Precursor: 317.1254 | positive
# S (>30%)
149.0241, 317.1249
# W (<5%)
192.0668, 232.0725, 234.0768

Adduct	[M+H]+
Candidate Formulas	C14H24Cl2F2O (+2.8 ppm), C15H16N4O4 (+3.1 ppm), C9H25N4O2PS2 (+7.8 ppm), C12H22F2O5S (+8.0 ppm); 51 CHNOPSFCl formulas within 10 ppm
Formula	C15H16N4O4
Precursor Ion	C15H17N4O4+
Groups	amide; benzene ring; morpholine
Name	4-(1,3-dioxaindane-4-carbonyl)-3-(1-methyl-1H-1,2,4-triazol-5-yl)morpholine
Smiles	Cn1ncnc1C1COCCN1C(=O)c1cccc2c1OCO2
Instrument	Bruker timsTOF Pro 2
Collision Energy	20 eV
Ccs	168.8
